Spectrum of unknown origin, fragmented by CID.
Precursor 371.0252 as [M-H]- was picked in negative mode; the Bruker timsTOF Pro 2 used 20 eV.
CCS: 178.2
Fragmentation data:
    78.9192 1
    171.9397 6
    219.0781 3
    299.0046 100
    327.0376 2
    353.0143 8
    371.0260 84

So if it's [M-H]-, the molecule itself is 371.0252 + 1.0073 = 372.0325 Da.
Elemental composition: C14H17BrN2O5, +1.1 ppm, RDBE 7.
Product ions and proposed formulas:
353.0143 C14H14BrN2O4-, loss of water (H2O)
299.0046 C11H12BrN2O3-, loss of C3H4O2
171.9397 C5H3BrNO-, loss of C9H13NO4
Our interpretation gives 3-[1-(5-bromo-6-oxo-1,6-dihydropyridin-3-yl)-N-[(oxolan-2-yl)methyl]formamido]propanoic acid (C14H17BrN2O5): Brc1cc(C(=O)N(CCC(=O)O)CC2CCCO2)c[nH]c1=O
